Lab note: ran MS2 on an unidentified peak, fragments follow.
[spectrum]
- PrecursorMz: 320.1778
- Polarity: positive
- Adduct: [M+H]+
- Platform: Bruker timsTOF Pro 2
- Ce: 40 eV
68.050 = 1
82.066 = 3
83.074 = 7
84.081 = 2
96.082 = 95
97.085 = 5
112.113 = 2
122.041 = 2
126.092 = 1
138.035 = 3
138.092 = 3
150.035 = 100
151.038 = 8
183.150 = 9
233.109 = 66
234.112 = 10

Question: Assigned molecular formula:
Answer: C17H22FN3O2
Question: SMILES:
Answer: CCNC(=O)CC1CCCCN1Cc1nc2ccc(F)cc2o1
